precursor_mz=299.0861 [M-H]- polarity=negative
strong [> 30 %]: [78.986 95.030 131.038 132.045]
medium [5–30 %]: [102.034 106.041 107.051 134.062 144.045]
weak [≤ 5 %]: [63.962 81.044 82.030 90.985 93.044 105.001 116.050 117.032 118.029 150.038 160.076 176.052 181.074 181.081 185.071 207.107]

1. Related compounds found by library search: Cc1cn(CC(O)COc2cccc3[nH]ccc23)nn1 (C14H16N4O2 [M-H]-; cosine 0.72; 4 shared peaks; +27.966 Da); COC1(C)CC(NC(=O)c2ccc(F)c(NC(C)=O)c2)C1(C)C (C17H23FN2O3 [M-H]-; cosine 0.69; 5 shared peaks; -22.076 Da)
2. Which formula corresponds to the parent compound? C13H17FN2O3S
3. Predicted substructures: amide; sulfone; tertiary amine; benzene ring; aryl fluoride
4. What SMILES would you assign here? c1(CNC(=O)CN2CCS(=O)(=O)CC2)ccccc1F
5. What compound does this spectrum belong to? 2-(1,1-dioxo-1lambda6-thiomorpholin-4-yl)-N-[(2-fluorophenyl)methyl]acetamide
6. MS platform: Bruker timsTOF Pro 2
7. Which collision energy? 40 eV
8. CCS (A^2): 167.4
